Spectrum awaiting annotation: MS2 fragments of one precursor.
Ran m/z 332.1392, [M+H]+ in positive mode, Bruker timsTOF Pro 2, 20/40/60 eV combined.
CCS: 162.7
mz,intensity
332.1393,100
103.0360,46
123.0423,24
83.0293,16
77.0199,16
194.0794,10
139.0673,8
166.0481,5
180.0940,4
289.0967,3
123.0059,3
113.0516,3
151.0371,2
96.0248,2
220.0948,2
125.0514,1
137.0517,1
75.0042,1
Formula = C15H17F4N3O
Smiles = O=C(N1CCN(c2ccc(F)cn2)CC1)C1(C(F)(F)F)CCC1
